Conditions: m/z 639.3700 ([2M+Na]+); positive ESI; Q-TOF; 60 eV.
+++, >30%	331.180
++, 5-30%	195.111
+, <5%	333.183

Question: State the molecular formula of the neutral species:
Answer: C17H25FN2O2
Question: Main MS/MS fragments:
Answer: 331.180 C17H25FN2NaO2+, 195.111 C8H16N2NaO2+
Question: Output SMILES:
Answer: CCCNC(=O)CCCC(=O)NC(C)(C)c1ccc(F)cc1
